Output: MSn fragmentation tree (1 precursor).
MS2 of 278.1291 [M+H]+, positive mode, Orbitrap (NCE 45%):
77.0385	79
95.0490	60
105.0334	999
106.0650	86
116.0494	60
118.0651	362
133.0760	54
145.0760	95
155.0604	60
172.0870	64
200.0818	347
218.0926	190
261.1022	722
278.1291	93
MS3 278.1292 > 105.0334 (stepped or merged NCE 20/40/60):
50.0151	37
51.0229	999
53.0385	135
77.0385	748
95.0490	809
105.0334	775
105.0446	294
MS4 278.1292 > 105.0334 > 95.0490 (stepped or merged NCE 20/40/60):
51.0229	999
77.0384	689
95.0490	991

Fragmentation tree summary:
C17H16N3O+ -(C10H11N3)-> C7H5O+
- Neutral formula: C17H15N3O
- Compound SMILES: Cc1ccc(-n2cnc(N)c2C(=O)c2ccccc2)cc1
